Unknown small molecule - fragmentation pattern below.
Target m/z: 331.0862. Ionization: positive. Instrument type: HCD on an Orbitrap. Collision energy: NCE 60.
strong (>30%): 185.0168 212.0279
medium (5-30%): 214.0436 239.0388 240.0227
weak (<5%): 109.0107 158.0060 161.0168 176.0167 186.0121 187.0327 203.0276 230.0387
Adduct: [M+H]+
Neutral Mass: 330.0787
Precursor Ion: C15H15N4O3S+
Fragments: 240.0227 C12H6N3OS+, 239.0388 C12H7N4S+, 214.0436 C11H8N3S+, 212.0279 C11H6N3S+
Formula: C15H14N4O3S
Rdbe: 11
Groups: amide; alcohol; benzene ring; thiazole
Smiles: O=C(NC(CO)CO)c1nccnc1-c1nc2ccccc2s1
